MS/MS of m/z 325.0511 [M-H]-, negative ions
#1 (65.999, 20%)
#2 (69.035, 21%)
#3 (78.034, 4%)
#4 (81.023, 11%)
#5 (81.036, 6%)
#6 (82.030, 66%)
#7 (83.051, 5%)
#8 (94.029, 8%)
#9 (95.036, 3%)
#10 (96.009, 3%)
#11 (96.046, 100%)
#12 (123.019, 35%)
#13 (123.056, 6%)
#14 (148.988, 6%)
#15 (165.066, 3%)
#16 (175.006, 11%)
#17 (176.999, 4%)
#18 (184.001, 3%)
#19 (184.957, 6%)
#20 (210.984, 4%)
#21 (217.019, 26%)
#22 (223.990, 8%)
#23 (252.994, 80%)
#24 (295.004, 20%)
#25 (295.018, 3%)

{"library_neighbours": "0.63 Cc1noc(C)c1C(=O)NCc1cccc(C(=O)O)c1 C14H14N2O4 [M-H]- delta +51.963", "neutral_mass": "326.0589", "formula": "C15H16Cl2N2O2", "precursor_ion": "C15H15Cl2N2O2-", "fragments": "295.004 C13H9Cl2N2O2-; 123.056 C6H7N2O-; 123.019 C5H3N2O2-; 96.046 C5H6NO-; 94.029 C5H4NO-; 82.030 C4H4NO-; 81.036 C5H5O-; 69.035 C4H5O-", "smiles": "Cc1noc(C)c1C(=O)NC(C)(C)c1ccc(Cl)c(Cl)c1", "instrument": "Bruker timsTOF Pro 2", "collision_energy": "60 eV", "ccs": "174.9"}
